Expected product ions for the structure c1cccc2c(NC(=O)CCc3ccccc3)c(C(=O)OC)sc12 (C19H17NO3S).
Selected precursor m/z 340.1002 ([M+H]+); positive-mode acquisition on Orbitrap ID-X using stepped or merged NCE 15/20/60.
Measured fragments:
tall [30-100%]: m/z 105.0696 [C8H9+], 176.0164 [C9H6NOS+], 208.0425 [C10H10NO2S+], 308.0737 [C18H14NO2S+]
medium [5-30%]: m/z 91.0539 [C7H7+], 121.0104, 133.0646 [C9H9O+], 148.0213 [C8H6NS+], 290.0635 [C18H12NOS+]
short [0-5%]: m/z 79.0538 [C6H7+], 103.0538 [C8H7+]
